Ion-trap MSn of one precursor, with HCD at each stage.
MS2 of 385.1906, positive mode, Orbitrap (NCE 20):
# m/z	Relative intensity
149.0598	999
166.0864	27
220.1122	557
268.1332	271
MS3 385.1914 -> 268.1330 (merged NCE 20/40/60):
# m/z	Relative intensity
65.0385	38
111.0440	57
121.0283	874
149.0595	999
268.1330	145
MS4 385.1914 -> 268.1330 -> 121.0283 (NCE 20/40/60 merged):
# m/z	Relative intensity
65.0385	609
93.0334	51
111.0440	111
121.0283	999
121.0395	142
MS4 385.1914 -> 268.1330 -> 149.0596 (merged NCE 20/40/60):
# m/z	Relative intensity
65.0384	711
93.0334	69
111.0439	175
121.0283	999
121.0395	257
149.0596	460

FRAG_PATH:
C25H25N2O2+ -(C8H7N)-> C17H18NO2+ -(C10H13N)-> C7H5O2+
C25H25N2O2+ -(C8H7N)-> C17H18NO2+ -(C8H9N)-> C9H9O2+
1. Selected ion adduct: [M+H]+
2. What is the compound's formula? C25H24N2O2
3. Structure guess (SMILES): CCOc1ccc(C(=O)NCC(c2ccccc2)c2c[nH]c3ccccc23)cc1
